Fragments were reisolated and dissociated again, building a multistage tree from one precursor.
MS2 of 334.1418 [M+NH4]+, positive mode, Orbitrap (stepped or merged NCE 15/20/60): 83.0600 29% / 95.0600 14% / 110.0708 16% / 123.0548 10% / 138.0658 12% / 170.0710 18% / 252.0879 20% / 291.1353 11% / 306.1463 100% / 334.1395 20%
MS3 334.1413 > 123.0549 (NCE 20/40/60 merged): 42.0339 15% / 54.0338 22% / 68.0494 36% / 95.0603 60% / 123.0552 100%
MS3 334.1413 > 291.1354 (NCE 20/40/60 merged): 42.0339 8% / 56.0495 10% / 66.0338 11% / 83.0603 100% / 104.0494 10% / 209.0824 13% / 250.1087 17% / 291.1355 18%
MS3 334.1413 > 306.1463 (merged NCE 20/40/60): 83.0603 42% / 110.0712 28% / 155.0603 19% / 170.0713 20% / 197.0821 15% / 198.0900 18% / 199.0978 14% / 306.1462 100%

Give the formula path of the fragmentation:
C13H24N3O5S+ -(CHNO)-> C12H23N2O4S+
C13H24N3O5S+ -(CO)-> C12H24N3O4S+
{"formula": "C13H20N2O5S", "smiles": "CCC1(NC(=O)c2cc(S(N)(=O)=O)c(C)o2)CCOCC1"}
